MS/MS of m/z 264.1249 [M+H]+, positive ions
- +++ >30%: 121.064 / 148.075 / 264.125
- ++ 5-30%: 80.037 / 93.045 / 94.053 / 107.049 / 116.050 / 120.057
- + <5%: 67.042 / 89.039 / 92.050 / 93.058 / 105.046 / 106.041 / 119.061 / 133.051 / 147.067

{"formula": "C15H13N5", "rdbe": "12", "smiles": "Cc1n[nH]c2ncc(NCc3cccc(C#N)c3)cc12", "instrument": "Bruker timsTOF Pro 2", "collision_energy": "20/40/60 eV combined", "ccs": "168.7"}
